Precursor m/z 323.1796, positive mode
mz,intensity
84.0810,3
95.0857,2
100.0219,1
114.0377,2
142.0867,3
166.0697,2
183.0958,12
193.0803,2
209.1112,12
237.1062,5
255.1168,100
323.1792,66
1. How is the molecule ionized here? [M+H]+
2. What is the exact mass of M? 322.1715
3. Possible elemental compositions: C25H22 (+0.5 ppm), C12H21F3N6O (-1.8 ppm), C17H26N2O2S (+2.6 ppm), C19H24F2O2 (-6.6 ppm), C17H23FN2O3 (+9.5 ppm); 29 CHNOPSFCl formulas within 10 ppm
4. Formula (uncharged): C17H26N2O2S
5. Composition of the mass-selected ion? C17H27N2O2S+
6. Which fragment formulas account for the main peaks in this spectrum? 255.1168 C12H19N2O2S+; 237.1062 C12H17N2OS+; 209.1112 C11H17N2S+; 183.0958 C9H15N2S+; 142.0867 C7H12NO2+
7. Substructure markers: 84.0810 = tetrahydropyridinium (piperidine type)
8. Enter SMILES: Cc1csc(C2CCCCN2C(=O)C(C)OC2CCCC2)n1
9. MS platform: Bruker timsTOF Pro 2
10. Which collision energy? 20 eV
11. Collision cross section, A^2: 175.2
